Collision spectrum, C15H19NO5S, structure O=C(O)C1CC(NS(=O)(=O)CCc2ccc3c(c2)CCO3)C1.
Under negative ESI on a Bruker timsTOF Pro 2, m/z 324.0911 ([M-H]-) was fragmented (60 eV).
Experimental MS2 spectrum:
Product m/z, rel. int., Annotation
61.9703, 0.134, NOS-
63.9617, 0.074, O2S-
79.9813, 1.000, H2NO2S-
114.0568, 0.039, C5H8NO2-
134.0286, 0.024, C4H8NO2S-
Collision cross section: 169.8
